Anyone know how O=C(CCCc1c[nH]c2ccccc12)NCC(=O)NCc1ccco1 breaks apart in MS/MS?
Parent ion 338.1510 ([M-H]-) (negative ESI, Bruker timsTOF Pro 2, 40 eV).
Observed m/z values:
73.042 12 C2H5N2O-
78.035 4 C5H4N-
96.045 96 C5H6NO-
116.050 4 C8H6N-
128.050 7 C9H6N-
153.066 100 C7H9N2O2-
156.082 15 C11H10N-
166.066 16 C12H8N-
168.081 25 C12H10N-
184.077 26 C12H10NO-
213.103 12 C13H13N2O-
258.126 10 C14H16N3O2-
